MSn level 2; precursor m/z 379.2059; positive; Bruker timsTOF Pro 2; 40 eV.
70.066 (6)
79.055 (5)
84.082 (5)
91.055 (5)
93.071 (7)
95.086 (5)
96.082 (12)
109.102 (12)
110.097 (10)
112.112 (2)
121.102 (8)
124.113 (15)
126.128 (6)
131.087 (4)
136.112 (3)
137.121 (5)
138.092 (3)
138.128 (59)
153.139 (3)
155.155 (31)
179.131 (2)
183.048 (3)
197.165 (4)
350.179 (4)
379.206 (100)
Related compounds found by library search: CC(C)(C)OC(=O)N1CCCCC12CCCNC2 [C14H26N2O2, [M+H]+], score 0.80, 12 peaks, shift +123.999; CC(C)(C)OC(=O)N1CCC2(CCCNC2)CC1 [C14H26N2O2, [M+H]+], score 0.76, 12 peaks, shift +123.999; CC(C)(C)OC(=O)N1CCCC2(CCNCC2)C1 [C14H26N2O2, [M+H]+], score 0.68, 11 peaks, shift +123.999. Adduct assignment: [M+H]+. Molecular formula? C20H30N2O3S. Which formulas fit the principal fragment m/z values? 155.155 C9H19N2+, 138.128 C9H16N+, 124.113 C8H14N+. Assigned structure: O=C(CS(=O)(=O)CCCc1ccccc1)N1CCCC2CNCCCC21.
